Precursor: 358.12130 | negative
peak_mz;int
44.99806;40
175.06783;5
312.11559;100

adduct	[M+HCOO]-
formula	C17H16FN3O2
fragments	312.11559 C17H15FN3O2-; 175.06783 C10H8FN2-
neutral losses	CH2O2 (formic acid from the adduct) to 312.11559
groups	amide, benzene ring, furan, pyrazole, aryl fluoride
smiles	Cn1nc(-c2ccc(F)cc2)cc1C(=O)NCCc1ccoc1
instrument	Orbitrap ID-X
collision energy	NCE 15
